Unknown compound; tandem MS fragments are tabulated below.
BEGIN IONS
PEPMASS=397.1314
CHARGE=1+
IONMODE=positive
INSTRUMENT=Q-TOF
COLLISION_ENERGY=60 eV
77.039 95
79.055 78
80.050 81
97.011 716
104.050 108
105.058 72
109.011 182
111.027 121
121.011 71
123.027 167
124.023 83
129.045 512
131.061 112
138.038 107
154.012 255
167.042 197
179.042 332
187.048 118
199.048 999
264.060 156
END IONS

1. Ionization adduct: [M+H]+
2. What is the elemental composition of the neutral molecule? C18H19F3N4OS
3. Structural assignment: c1(C(F)(F)F)nc2ccccc2n1CC(=O)NCC(c1cccs1)N(C)C
